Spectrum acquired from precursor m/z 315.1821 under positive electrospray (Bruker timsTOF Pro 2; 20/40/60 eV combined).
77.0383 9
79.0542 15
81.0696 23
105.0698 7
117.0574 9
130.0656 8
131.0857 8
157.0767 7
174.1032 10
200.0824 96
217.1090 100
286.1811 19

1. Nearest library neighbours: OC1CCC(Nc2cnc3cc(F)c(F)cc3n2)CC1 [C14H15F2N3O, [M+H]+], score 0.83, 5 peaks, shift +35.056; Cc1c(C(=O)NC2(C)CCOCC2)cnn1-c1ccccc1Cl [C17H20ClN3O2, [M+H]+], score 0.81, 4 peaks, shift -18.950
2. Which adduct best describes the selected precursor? [M+H]+
3. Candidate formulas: C10H22N10S (-0.4 ppm), C12H25F3N4S (-1.2 ppm), C17H22N4O2 (+1.7 ppm), C12H23ClN8 (+4.5 ppm); 28 CHNOPSFCl formulas within 10 ppm
4. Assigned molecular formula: C17H22N4O2
5. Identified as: 3-(1-cyclopropyl-3-hydroxypropyl)-1-(4-methyl-1-phenyl-1H-pyrazol-3-yl)urea
6. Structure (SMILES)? C(O)CC(NC(=O)Nc1nn(-c2ccccc2)cc1C)C1CC1
